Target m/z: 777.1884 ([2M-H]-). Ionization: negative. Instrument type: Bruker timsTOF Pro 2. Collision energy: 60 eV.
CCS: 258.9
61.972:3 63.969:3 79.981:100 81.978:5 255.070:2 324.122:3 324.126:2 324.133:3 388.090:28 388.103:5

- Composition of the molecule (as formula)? C17H19N5O2S2
- Give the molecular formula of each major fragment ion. 79.981 H2NO2S-, 61.972 NOS-
- So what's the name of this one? 1-[5,6-dimethyl-2-(pyridin-3-yl)thieno[2,3-d]pyrimidin-4-yl]pyrrolidine-3-sulfonamide
- Structure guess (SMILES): Cc1sc2nc(-c3cccnc3)nc(N3CCC(S(N)(=O)=O)C3)c2c1C
